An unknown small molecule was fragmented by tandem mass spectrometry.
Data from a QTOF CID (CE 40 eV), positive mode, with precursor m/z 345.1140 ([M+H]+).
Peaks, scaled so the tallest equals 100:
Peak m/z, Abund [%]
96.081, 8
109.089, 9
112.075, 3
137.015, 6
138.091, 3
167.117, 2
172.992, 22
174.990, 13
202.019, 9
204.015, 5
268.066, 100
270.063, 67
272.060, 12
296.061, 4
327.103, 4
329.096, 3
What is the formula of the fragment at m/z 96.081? C6H10N+. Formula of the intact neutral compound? C16H22Cl2N2O2. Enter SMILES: CNC(=O)CC1(O)CCCN(CCc2cc(Cl)cc(Cl)c2)C1.
